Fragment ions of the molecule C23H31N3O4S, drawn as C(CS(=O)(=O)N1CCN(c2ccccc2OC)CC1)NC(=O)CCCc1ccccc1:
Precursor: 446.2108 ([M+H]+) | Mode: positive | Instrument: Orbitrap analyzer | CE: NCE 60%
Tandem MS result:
over 30%: m/z 150.0912 [C9H12NO+], 91.0541 [C7H7+], 147.0804 [C10H11O+]
5 to 30%: m/z 129.0697 [C10H9+], 190.1226 [C12H16NO+], 193.1335 [C11H17N2O+], 146.0963 [C10H12N+], 254.0845 [C12H16NO3S+], 192.1257 [C11H16N2O+], 44.0495 [C2H6N+]
up to 5%: m/z 135.0678 [C8H9NO+], 118.0650 [C8H8N+], 172.1122 [C12H14N+], 191.1180 [C11H15N2O+], 105.0697 [C8H9+], 189.1021 [C11H13N2O+]
